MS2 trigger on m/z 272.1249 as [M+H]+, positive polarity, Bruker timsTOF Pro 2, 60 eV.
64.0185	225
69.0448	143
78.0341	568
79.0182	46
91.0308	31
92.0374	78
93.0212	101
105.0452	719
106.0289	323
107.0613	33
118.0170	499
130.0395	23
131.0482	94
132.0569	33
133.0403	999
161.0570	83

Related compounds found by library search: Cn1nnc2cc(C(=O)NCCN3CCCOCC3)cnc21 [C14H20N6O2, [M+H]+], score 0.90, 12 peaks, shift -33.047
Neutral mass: 271.1182
Formula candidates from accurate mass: C12H13N7O (-2.0 ppm), C9H14FN7O2 (-6.2 ppm), C8H21N3O5S (-9.5 ppm); 21 CHNOPSFCl formulas within 10 ppm
Formula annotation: C12H13N7O
Fragment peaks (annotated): 92.0374 C5H4N2+, 91.0308 C5H3N2+, 78.0341 C5H4N+, 69.0448 C3H5N2+, 64.0185 C4H2N+
SMILES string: c1cncn1CCNC(=O)c1cnc2c(c1)nnn2C
